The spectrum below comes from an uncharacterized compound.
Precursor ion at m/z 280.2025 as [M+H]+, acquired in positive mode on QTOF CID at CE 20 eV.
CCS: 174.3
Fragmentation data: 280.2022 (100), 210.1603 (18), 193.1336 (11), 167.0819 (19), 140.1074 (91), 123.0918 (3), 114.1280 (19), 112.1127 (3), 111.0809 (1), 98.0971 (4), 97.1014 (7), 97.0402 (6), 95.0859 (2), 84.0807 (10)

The [M+H]+ assignment implies a neutral mass of 280.2025 - 1.0073 = 279.1952 Da.
Neutral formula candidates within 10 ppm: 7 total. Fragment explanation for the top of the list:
C8H25N9S -0.5 ppm, 33%
C15H25N3O2 +2.0 ppm, 100%
C10H26ClN7 +5.0 ppm, 38%
C8H22FN9O +7.5 ppm, 86%
Looks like C15H25N3O2 is the answer: fragments fit, +2.0 ppm, RDBE 5.
Annotated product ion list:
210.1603 C11H20N3O+, loss of C4H6O
167.0819 C8H11N2O2+, loss of C7H15N
140.1074 C8H14NO+, loss of C7H12N2O
114.1280 C7H16N+, loss of C8H10N2O2
84.0807 C5H10N+, loss of C10H16N2O2
Substructure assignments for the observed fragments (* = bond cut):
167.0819 *C(=O)NCc1cnc(CCC)o1
140.1074 *C(=O)N1CCCC(C)CC1
114.1280 *N1CCCC(C)CC1
Conclusion: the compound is CCCc1ncc(CNC(=O)N2CCCC(C)CC2)o1, formula C15H25N3O2.
